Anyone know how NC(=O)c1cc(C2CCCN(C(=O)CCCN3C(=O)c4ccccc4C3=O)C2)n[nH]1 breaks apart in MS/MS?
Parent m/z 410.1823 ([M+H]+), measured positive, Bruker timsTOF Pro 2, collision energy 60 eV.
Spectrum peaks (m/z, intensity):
{130.029: 182, 133.029: 63, 148.040: 73, 149.072: 73, 160.040: 965, 176.083: 99, 178.098: 999, 188.072: 158}
CCS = 193.4
